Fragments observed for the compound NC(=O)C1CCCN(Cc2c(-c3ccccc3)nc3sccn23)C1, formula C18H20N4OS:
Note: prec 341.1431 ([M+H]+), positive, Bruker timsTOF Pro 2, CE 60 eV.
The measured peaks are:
# m/z;相対強度;帰属
84.0812;0.66;C5H10N+
98.0610;0.56;C5H8NO+
112.0766;0.23;C6H10NO+
128.0504;0.30;
141.1031;0.44;C7H13N2O+
186.0381;1.00;
201.0486;0.97;C11H9N2S+
213.0487;0.45;C12H9N2S+
CCS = 178.7
